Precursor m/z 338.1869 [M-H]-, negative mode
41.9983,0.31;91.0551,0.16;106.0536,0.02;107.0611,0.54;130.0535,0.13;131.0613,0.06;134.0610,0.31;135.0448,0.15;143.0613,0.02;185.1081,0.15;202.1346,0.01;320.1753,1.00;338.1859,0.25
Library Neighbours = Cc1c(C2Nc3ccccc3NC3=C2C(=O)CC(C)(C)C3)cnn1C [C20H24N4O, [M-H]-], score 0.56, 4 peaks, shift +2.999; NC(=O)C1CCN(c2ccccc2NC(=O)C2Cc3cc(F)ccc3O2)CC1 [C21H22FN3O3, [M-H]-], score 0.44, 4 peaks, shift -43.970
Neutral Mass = 339.1947
Formula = C20H25N3O2
Fragments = 320.1753 C20H22N3O-, 185.1081 C12H13N2-, 134.0610 C8H8NO-, 131.0613 C8H7N2-, 130.0535 C8H6N2-, 107.0611 C6H7N2-, 91.0551 C7H7-, 41.9983 CNO-
Neutral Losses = H2O (water) to 320.1753
Class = Anilides
Smiles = Cc1ccc(C(=O)NCCCCCC(=O)Nc2ccccc2N)cc1
Instrument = Orbitrap ID-X, MSn scans merged into one pseudo-MS2
Collision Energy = stepped or merged NCE 20/30/40/60
